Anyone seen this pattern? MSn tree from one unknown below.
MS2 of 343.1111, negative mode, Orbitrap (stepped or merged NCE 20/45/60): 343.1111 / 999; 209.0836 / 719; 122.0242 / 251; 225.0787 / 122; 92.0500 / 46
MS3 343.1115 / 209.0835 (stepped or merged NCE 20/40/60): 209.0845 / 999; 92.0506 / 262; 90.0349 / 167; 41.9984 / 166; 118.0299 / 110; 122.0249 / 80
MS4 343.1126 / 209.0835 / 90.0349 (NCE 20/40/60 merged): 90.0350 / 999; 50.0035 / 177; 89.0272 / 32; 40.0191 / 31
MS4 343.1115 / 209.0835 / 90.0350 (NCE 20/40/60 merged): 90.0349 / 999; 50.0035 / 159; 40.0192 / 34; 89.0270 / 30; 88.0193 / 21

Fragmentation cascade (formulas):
C18H19N2O3S-, minus C4H8NO2S gives C14H11NO-, minus C8H7O gives C6H4N-
C18H19N2O3S-, minus C4H8NO2S gives C14H11NO-, minus C8H7O gives C6H4N-
{"adduct": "[M-H]-", "formula": "C18H20N2O3S", "smiles": "O=C(Nc1ccc(S(=O)(=O)N2CCCC2)cc1)c1cccc(C)c1"}
